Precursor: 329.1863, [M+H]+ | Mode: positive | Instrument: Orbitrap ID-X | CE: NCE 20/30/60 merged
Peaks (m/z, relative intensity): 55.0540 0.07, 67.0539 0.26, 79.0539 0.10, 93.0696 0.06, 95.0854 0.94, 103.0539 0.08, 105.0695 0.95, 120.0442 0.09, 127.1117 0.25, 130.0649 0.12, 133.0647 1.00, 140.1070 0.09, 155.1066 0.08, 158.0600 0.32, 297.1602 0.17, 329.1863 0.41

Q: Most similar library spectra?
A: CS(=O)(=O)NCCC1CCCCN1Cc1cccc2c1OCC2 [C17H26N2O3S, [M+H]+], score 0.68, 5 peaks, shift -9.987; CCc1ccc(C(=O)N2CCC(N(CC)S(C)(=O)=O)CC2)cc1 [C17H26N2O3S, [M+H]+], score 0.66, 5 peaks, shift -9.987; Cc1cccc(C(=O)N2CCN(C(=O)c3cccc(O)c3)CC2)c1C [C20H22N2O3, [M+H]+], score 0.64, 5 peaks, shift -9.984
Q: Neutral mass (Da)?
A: 328.1787
Q: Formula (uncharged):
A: C19H24N2O3
Q: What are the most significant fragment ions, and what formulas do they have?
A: 158.0600 C10H8NO+; 133.0647 C9H9O+; 105.0695 C8H9+; 95.0854 C7H11+; 67.0539 C5H7+
Q: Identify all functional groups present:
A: methoxy, benzene ring
Q: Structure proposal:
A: COCCC1(c2nc(C3CCOc4ccccc43)no2)CCCC1
